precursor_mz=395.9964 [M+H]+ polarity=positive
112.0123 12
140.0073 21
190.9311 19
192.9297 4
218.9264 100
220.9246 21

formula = C16H9BrF3N3O
name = 4-bromo-2,6-difluoro-N-[1-(3-fluorophenyl)-1H-pyrazol-5-yl]benzamide
smiles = O=C(Nc1ccnn1-c1cccc(F)c1)c1c(F)cc(Br)cc1F
instrument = Bruker timsTOF Pro 2
collision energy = 60 eV
ccs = 178.3
